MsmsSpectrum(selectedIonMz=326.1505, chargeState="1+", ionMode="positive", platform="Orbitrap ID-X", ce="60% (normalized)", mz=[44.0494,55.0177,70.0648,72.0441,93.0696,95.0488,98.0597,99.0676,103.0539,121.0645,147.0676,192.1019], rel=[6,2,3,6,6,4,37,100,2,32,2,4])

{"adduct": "[M+H]+", "neutral_mass": "325.1426", "formula": "C18H19N3O3", "smiles": "n1(CCNC(=O)C(C)Oc2ccccc2)cc(-c2ccoc2)cn1"}
